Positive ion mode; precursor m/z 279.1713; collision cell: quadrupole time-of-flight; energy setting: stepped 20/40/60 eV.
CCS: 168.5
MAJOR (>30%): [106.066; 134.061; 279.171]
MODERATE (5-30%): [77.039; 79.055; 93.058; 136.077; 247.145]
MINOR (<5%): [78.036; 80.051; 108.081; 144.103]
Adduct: [M+H]+
Neutral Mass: 278.1630
Formula: C15H22N2O3
Fragments: 247.145 C14H19N2O2+; 136.077 C8H10NO+; 134.061 C8H8NO+; 106.066 C7H8N+; 93.058 C6H7N+
Neutral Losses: CH4O (methanol) to 247.145
Smiles: CCc1cncc(C(=O)N2CC(OC)CC2COC)c1
